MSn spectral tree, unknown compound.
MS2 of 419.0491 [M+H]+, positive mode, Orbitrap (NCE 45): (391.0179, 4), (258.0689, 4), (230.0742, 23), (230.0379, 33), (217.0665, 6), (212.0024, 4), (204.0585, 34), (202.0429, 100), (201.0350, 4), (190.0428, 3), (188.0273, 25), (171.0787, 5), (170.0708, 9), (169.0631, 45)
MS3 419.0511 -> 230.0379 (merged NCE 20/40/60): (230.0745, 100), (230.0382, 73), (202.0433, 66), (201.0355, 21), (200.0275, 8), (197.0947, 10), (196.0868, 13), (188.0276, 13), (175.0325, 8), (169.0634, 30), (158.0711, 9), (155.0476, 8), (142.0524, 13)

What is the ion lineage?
C19H17Cl2N4OS+ -(C8H9Cl2N)-> C11H8N3OS+
{"formula": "C19H16Cl2N4OS", "smiles": "N#Cc1cc2c(nc1SCC(=O)Nc1cc(Cl)ccc1Cl)C1CCN2CC1"}
